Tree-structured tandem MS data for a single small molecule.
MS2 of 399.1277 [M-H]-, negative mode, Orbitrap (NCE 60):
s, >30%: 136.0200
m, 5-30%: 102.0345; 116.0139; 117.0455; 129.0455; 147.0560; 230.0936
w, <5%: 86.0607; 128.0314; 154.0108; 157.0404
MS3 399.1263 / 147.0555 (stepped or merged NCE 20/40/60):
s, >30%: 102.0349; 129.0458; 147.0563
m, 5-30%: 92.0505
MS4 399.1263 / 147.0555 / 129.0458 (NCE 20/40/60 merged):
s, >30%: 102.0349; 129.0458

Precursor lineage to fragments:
C20H17F2N4O3-, minus C12H10F2N2O2 gives C8H7N2O-, minus H2O gives C8H5N2-
Formula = C20H18F2N4O3
Smiles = O=C(Cn1nc(C(=O)N2CCOCC2)c2ccccc21)Nc1ccc(F)cc1F
Name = N-(2,4-DIFLUOROPHENYL)-2-[3-(MORPHOLINE-4-CARBONYL)-1H-INDAZOL-1-YL]ACETAMIDE
